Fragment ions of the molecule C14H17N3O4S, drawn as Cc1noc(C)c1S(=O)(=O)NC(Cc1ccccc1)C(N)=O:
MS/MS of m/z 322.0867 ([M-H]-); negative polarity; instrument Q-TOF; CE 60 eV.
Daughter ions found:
Major, above 30% of base peak: 96.0460,145.0081,187.0185
Moderate, 5-30%: 63.9629,65.9988,77.9658,79.9809,81.0460,82.0294,118.9807,123.0566,160.0069
Minor, below 5%: 79.9587,81.0210,93.0104,117.9974
